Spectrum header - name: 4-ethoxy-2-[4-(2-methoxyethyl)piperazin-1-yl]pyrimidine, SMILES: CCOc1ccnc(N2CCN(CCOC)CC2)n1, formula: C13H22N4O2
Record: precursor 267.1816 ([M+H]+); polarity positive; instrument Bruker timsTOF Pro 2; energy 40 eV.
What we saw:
70.029 3
70.066 4
95.025 6
96.045 7
102.092 4
110.072 4
121.040 3
136.088 2
138.067 100
164.082 30
166.098 6
